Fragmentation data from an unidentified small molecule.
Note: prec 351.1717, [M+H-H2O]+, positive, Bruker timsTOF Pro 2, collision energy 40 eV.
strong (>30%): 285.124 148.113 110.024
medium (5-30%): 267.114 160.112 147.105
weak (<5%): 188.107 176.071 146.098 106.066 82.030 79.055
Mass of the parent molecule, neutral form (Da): 368.1736
What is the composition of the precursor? C21H23N2O3+
Which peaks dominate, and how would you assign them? 285.124 C16H17N2O3+, 148.113 C10H14N+, 110.024 C5H4NO2+
The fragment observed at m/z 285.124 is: C16H17N2O3+
Interpret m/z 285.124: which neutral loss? C5H6
Anyone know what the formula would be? C21H24N2O4
How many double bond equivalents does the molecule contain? 11
Please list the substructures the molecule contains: amide, phenol, aniline nitrogen, benzene ring, morpholine
Best-matching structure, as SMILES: c1ccc(O)cc1C1CN(C(=O)c2ccc(N3CCOCC3)cc2)CCO1
Chemical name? 3-{4-[4-(morpholin-4-yl)benzoyl]morpholin-2-yl}phenol
